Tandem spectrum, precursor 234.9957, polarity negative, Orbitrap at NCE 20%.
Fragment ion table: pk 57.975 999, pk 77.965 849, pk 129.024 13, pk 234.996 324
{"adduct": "[M-H]-", "formula": "C5H8N4O3S2", "precursor_ion": "C5H7N4O3S2-", "smiles": "NS(=O)(=O)c1nn(C)c(=NC(C)=O)s1", "name": "methazolamide"}
